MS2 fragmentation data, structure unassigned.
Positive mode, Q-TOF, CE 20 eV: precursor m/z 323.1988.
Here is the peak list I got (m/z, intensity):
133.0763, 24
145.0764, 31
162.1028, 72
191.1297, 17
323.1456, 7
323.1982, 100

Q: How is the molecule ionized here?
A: [M+H]+
Q: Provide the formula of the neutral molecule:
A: C18H22N6
Q: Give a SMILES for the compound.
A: Cn1c(CNC2CCCN(c3ncccn3)C2)nc2ccccc21
